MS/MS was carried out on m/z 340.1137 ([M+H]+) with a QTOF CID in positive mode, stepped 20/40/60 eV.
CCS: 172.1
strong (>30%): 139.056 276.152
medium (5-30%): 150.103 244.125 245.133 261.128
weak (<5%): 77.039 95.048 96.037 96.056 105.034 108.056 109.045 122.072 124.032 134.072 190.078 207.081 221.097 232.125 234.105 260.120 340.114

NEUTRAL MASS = 339.1053
FORMULA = C15H18FN3O3S
FRAGMENTS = 139.056 C8H8FO+, 105.034 C7H5O+, 77.039 C6H5+
SMILES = COc1ccc(CS(=O)(=O)c2nnc3n2CCCCC3)cc1F
